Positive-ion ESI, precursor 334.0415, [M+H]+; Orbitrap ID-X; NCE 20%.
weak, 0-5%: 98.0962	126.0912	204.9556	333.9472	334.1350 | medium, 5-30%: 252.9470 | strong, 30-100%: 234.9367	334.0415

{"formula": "C11H16IN3O", "precursor_ion": "C11H17IN3O+", "smiles": "Cn1cc(I)c(C(=O)N2CCCCCC2)n1", "name": "1-[(4-iodo-1-methyl-1H-pyrazol-3-yl)carbonyl]azepane"}
